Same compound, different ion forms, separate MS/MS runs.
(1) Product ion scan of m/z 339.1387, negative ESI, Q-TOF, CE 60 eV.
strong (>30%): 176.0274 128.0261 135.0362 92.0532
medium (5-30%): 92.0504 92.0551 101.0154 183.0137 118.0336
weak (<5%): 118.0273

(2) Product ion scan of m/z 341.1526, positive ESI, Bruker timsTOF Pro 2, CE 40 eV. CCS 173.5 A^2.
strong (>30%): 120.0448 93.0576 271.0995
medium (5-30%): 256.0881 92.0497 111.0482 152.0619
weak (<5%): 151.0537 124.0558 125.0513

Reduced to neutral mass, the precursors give 340.1460 from 339.1387 as [M-H]-; 340.1453 from 341.1526 as [M+H]+.
FORMULA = C17H17FN6O
FRAGMENTS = from the [M+H]+ precursor, 120.0448 C7H6NO+; 111.0482 C6H6FN+; 92.0497 C6H6N+
SMILES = CC(C)n1nnnc1-c1ccc(NC(=O)Cc2cccnc2)cc1F
NAME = N-{3-fluoro-4-[1-(propan-2-yl)-1H-1,2,3,4-tetrazol-5-yl]phenyl}-2-(pyridin-3-yl)acetamide
